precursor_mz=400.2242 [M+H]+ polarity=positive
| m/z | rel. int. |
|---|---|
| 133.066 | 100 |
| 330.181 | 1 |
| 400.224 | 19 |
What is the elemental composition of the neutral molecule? C22H29N3O4. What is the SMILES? CCOC1(c2nc(C3CCCO3)no2)CCN(Cc2ccc3c(c2)CCO3)CC1. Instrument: Bruker timsTOF Pro 2. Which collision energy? 20 eV. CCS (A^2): 199.5.
